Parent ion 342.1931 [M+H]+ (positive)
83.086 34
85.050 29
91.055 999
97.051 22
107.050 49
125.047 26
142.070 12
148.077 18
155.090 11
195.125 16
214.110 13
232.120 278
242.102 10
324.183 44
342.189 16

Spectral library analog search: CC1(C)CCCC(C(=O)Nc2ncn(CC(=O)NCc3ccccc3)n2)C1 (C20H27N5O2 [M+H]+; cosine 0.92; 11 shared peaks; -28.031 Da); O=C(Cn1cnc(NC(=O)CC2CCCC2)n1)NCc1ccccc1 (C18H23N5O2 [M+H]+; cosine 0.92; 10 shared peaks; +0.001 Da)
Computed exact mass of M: 341.1852
Formula: C18H23N5O2
Any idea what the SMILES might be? O=C(Cn1cnc(NC(=O)C2CCCCC2)n1)NCc1ccccc1
Which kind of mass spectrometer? Bruker timsTOF Pro 2
Collision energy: 40 eV
CCS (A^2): 196.4
